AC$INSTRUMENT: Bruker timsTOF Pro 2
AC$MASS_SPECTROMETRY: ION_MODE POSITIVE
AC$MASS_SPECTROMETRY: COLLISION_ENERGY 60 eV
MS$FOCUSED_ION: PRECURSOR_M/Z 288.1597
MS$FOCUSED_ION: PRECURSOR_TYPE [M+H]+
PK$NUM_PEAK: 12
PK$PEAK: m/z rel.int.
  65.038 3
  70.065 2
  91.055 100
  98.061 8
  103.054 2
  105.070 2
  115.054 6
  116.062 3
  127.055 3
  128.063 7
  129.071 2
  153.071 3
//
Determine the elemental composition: C17H21NO3
Functional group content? carboxylic acid; amide; benzene ring
Can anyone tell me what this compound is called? (1s,3s)-3-[2-(3-phenylcyclobutyl)acetamido]cyclobutane-1-carboxylic acid
Proposed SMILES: C1(c2ccccc2)CC(CC(=O)NC2CC(C(=O)O)C2)C1
